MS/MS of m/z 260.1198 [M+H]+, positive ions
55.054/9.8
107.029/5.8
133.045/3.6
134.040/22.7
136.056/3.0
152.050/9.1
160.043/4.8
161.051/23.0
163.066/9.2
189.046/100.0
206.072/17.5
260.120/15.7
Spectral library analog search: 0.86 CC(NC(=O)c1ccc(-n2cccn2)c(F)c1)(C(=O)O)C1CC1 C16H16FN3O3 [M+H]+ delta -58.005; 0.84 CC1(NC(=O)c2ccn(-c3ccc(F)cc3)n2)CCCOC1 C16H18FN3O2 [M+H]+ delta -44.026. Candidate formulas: C6H16ClF2N7 (+0.6 ppm), C16H18ClN (-1.0 ppm), C14H14FN3O (+1.7 ppm), C12H19FNO2P (-4.7 ppm); 6 CHNOPSFCl formulas within 5 ppm. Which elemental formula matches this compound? C14H14FN3O. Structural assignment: O=C(NCC1CC1)c1cc(-c2ccn[nH]2)ccc1F. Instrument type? Orbitrap ID-X. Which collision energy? merged NCE 20/30/60.
